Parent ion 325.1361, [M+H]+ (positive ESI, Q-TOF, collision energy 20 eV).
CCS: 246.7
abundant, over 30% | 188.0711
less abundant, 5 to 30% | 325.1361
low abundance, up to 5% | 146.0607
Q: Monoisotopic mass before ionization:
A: 324.1285
Q: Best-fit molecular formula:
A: C16H18F2N2O3
Q: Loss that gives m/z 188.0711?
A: C5H9F2NO
Q: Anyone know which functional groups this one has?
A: amide; alcohol; benzene ring; pyrrolidine
Q: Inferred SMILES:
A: C1(F)(F)CC(CO)N(C(=O)c2ccc3c(c2)CCN3C(C)=O)C1
